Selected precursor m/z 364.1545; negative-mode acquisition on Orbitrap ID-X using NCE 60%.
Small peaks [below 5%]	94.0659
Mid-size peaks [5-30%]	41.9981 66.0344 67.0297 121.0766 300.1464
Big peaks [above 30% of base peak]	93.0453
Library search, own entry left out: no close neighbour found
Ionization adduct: [M+Cl]-
What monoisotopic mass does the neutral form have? 329.1852
Give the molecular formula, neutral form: C17H23N5O2
Total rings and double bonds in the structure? 9
Functional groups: amide, alcohol, pyrazole
SMILES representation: C1(Cn2cccn2)CC(O)C(NC(=O)c2[nH]ncc2C2CCC2)C1
